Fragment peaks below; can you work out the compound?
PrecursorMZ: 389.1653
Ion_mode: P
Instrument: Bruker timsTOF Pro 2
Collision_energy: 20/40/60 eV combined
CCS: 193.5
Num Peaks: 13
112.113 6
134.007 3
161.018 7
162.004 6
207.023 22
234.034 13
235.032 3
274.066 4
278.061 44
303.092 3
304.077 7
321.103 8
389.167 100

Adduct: [M+H]+
Give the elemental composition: C19H24N4O3S
Suggested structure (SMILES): c12cccc(S(N)(=O)=O)c1ccnc2C(=O)N1CCN(C2CCCC2)CC1
